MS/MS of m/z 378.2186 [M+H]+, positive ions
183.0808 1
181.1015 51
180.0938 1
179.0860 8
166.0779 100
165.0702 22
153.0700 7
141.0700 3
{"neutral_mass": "377.2103", "candidate_formulas": "C21H32NO3P (-1.7 ppm), C23H27N3O2 (+2.6 ppm), C15H31F4N3OS (-2.8 ppm), C15H32ClN7S (-4.0 ppm), C18H33FNO4P (-4.8 ppm); 24 CHNOPSFCl formulas within 5 ppm", "formula": "C23H27N3O2", "smiles": "COc1nc(OCc2cccc(-c3ccccc3)c2C)ccc1CNCCN", "instrument": "Orbitrap ID-X", "collision_energy": "NCE 60%"}
